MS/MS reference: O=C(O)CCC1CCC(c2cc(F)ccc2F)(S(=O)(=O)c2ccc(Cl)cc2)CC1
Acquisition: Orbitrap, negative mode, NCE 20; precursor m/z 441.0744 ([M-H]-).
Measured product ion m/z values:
peakList <- data.frame(mass = c(155.989, 174.962, 265.104, 351.054, 405.096, 441.073),
  ab = c(5.0, 100.0, 11.2, 5.0, 17.9, 77.1),
  annotation = c(NA, "C6H4ClO2S-", NA, NA, "C21H19F2O4S-", "C21H20ClF2O4S-"))
